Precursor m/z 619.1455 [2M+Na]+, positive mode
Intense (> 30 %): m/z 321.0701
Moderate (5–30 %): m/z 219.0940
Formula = C13H15FN2O3S
Instrument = Bruker timsTOF Pro 2
Collision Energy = 60 eV
Ccs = 225.8
